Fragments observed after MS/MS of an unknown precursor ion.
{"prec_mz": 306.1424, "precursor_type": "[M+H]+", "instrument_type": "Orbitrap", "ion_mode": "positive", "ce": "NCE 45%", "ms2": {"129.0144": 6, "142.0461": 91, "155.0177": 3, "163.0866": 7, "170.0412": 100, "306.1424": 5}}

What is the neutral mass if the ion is [M+H]+? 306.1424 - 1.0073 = 305.1351 Da.
With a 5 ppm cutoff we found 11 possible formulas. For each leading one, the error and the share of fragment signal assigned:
C13H18F3N3O2 0.0 ppm, 100%
C11H23N5OS2 +2.4 ppm, 97%
C16H17F2N3O +3.8 ppm, 100%
Both C16H17F2N3O and C13H18F3N3O2 annotate the same product ions, yet the formula is C16H17F2N3O (+3.8 ppm, RDBE 9).
Annotated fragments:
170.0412 C8H6F2NO+, loss of C8H12N2
163.0866 C9H11N2O+, loss of C7H7F2N
142.0461 C7H6F2N+, loss of C9H12N2O
Candidate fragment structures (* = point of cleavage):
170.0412 *C(=O)N(C)c1cc(F)ccc1F
163.0866 *C(=O)c1c2c(nn1C)CCCC2
142.0461 *N(C)c1cc(F)ccc1F
What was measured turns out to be CN(C(=O)c1c2c(nn1C)CCCC2)c1cc(F)ccc1F, i.e. C16H17F2N3O.
